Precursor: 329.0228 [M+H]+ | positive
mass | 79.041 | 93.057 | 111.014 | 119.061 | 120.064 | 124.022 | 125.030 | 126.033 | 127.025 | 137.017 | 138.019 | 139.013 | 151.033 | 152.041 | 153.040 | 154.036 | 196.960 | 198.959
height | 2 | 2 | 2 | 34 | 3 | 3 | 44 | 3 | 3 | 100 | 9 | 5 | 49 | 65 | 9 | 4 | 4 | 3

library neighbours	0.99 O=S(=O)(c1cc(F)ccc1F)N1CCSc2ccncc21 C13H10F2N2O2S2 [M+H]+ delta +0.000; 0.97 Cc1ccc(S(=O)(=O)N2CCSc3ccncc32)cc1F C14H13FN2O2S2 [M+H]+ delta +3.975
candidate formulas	C13H10F2N2O2S2 (+1.1 ppm), C11H15F2O3PS2 (-4.0 ppm), C17H6F2O5 (-8.6 ppm), C12H12N2O5S2 (-9.9 ppm); 116 CHNOPSFCl formulas within 10 ppm
formula	C13H10F2N2O2S2
fragments	196.960 C7H3NO2S2+, 152.041 C7H8N2S+, 137.017 C6H5N2S+, 125.030 C6H7NS+, 119.061 C7H7N2+
smiles	O=S(=O)(c1ccc(F)cc1F)N1CCSc2ccncc21
instrument	Bruker timsTOF Pro 2
collision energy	40 eV
ccs	162.6
